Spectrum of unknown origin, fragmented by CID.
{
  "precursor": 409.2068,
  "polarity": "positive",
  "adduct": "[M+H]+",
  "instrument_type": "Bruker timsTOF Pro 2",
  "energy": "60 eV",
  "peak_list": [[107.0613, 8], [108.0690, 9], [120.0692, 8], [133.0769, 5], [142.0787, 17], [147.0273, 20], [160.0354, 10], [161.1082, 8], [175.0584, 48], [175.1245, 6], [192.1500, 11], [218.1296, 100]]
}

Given [M+H]+, one obtains M = 409.2068 - 1.0073 = 408.1995 Da.
Even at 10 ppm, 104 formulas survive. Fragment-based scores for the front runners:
C18H23F3N8 -0.6 ppm, 100%
C23H28N4OS +2.8 ppm, 100%
C15H24N10O4 +3.2 ppm, 100%
Product-ion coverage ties C23H28N4OS with C18H23F3N8; formula assigned as C23H28N4OS (+2.8 ppm, RDBE 12).
Fragment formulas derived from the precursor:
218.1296 C12H16N3O+, loss of C11H13NS
192.1500 C11H18N3+, loss of C12H11NOS
175.0584 C11H11S+, loss of C12H18N4O
160.0354 C10H8S+, loss of C13H21N4O
147.0273 C9H7S+, loss of C14H22N4O
120.0692 C7H8N2+, loss of C16H21N2OS
108.0690 C6H8N2+, loss of C17H21N2OS
Which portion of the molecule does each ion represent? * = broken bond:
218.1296 *C(=O)NCC1CCN(c2ccncc2)CC1
192.1500 *NCC1CCN(c2ccncc2)CC1
175.0584 *C(C)c1sc2ccccc2c1C
147.0273 *c1sc2ccccc2c1C
The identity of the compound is Cc1c(C(C)NC(=O)NCC2CCN(c3ccncc3)CC2)sc2ccccc12, formula C23H28N4OS.
